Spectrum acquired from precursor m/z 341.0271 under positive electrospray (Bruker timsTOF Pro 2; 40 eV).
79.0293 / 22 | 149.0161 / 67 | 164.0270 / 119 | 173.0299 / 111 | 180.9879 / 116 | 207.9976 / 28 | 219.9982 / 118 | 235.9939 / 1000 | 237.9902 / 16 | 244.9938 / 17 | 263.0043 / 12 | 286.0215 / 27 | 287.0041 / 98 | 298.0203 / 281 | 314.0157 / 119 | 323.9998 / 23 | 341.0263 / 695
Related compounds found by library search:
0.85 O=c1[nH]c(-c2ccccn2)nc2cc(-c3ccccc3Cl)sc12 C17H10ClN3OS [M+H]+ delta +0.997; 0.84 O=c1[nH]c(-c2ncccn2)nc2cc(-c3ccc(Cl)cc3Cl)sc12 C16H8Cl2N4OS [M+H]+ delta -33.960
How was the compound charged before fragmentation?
[M+H]+
MolecularFormula:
C16H9ClN4OS
Structure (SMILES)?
O=c1[nH]c(-c2ccncn2)nc2cc(-c3ccccc3Cl)sc12
